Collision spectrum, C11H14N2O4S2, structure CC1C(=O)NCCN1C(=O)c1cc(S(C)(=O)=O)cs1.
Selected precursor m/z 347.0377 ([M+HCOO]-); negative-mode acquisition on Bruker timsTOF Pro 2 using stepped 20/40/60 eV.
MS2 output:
#m/z (Th)	I(rel) %
82.995	4
82.998	3
97.042	3
113.007	7
139.052	40
152.017	4
160.975	66
162.968	2
183.018	2
197.038	8
217.991	2
301.033	100
CCS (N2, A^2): 174.6
